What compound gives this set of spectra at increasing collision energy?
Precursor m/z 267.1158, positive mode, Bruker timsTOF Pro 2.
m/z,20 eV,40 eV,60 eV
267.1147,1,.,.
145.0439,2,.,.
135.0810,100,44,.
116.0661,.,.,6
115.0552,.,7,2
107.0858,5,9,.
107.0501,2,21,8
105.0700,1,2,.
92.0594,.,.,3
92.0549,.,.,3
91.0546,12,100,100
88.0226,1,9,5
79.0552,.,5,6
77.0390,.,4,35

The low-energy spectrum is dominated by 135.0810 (C9H11O+), the high-energy spectrum by 91.0546 (C7H7+).
1. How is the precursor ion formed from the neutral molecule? [M+H]+
2. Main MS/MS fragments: 135.0810 C9H11O+, 107.0501 C7H7O+, 91.0546 C7H7+, 77.0390 C6H5+
3. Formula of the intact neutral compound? C13H18N2O2S
4. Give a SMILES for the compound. CCOc1ccccc1CNC(=O)C1CSCN1
